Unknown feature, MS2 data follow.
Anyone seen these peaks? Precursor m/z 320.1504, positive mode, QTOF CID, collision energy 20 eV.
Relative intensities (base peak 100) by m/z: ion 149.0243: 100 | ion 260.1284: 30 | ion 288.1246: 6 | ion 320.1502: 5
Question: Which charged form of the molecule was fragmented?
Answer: [M+H]+
Question: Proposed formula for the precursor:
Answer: C17H22NO5+
Question: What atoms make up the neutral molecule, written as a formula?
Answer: C17H21NO5
Question: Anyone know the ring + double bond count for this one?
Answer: 8
Question: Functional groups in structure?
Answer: ester, amide, methoxy, benzene ring
Question: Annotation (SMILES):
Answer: O1COc2cc(C(=O)NC3(C(=O)OC)CCC(C)CC3)ccc21
